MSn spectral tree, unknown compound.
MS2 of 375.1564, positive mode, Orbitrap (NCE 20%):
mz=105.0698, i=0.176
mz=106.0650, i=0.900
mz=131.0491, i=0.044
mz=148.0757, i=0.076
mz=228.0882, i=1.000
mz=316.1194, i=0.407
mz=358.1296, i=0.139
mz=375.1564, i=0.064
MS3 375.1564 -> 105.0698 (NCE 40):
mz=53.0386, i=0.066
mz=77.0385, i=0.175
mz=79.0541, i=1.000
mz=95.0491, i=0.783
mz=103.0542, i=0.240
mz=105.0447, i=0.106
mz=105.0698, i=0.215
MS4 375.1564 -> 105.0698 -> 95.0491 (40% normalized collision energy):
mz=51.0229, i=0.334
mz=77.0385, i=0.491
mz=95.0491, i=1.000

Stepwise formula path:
C20H19N6O2+ -(C12H10N6O2)-> C8H9+
ADDUCT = [M+H]+
FORMULA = C20H18N6O2
SMILES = NC(=O)CC(Nc1nc2c(cnn2-c2ccccc2)c(=O)[nH]1)c1ccccc1
